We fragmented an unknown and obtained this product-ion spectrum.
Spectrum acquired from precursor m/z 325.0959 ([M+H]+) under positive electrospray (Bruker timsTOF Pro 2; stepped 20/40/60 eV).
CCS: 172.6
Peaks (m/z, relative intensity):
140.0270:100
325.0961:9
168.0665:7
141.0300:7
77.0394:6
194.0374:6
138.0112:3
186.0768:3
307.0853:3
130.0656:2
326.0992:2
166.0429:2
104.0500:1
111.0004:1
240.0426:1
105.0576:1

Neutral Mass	324.0877
Precursor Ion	C15H18ClN2O4+
Fragments	307.0853 C15H16ClN2O3+, 194.0374 C10H9ClNO+, 186.0768 C8H12NO4+, 168.0665 C8H10NO3+, 140.0270 C7H7ClN+, 138.0112 C7H5ClN+, 77.0394 C6H5+
Formula	C15H17ClN2O4
Groups	carboxylic acid, amide, lactam, benzene ring, aryl chloride
Smiles	CC(CNC(=O)C1CC(=O)N(c2ccccc2Cl)C1)C(=O)O
